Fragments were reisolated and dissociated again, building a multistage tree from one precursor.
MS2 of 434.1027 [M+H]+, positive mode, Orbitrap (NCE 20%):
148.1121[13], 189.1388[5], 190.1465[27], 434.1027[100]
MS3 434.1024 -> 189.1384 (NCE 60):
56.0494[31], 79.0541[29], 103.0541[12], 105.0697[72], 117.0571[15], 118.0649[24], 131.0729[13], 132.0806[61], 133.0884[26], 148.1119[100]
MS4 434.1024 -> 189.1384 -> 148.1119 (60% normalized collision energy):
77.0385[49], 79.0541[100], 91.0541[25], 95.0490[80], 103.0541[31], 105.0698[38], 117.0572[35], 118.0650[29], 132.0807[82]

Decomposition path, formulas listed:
C20H24N3O2S3+ -(C8H7NO2S3)-> C12H17N2+ -(C2H3N)-> C10H14N+
{"formula": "C20H23N3O2S3", "name": "1-(2,3-DIMETHYLPHENYL)-4-{[4-(4-METHYL-1,3-THIAZOL-2-YL)THIOPHEN-2-YL]SULFONYL}PIPERAZINE", "smiles": "Cc1csc(-c2csc(S(=O)(=O)N3CCN(c4cccc(C)c4C)CC3)c2)n1"}
